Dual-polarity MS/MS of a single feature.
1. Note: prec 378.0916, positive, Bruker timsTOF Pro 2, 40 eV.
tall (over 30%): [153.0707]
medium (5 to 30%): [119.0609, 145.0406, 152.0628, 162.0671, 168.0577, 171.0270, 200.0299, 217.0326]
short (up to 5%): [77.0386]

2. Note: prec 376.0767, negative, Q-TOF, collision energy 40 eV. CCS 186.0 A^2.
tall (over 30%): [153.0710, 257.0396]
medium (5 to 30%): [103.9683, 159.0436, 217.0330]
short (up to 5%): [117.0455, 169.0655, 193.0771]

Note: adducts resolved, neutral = 377.0843 from 378.0916 as [M+H]+, 377.0840 from 376.0767 as [M-H]-.
{"formula": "C20H15N3O3S", "fragments": "from the [M+H]+ precursor, 217.0326 C12H9O2S+, 153.0707 C12H9+, 152.0628 C12H8+, 145.0406 C8H5N2O+, 119.0609 C7H7N2+", "smiles": "O=S(=O)(Nc1nnc(-c2ccccc2)o1)c1ccccc1-c1ccccc1", "name": "N-(5-phenyl-1,3,4-oxadiazol-2-yl)-[1,1'-biphenyl]-2-sulfonamide"}
